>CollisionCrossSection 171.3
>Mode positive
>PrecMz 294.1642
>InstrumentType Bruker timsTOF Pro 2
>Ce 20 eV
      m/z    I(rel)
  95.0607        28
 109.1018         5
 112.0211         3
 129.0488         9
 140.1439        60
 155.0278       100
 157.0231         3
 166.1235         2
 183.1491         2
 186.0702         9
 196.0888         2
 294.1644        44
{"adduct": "[M+H-H2O]+", "candidate_formulas": "C23H21N (+0.3 ppm), C15H22F5N (+0.8 ppm), C12H26FN3O3S (-1.3 ppm), C15H25N3O2S (+2.4 ppm); 24 CHNOPSFCl formulas within 10 ppm", "formula": "C15H25N3O2S", "fragments": "186.0702 C7H12N3OS+; 155.0278 C6H7N2OS+; 140.1439 C9H18N+; 129.0488 C5H9N2S+; 95.0607 C5H7N2+", "smiles": "C1CCCC(O)(CN(C)C(=O)NCCc2nccs2)CC1"}
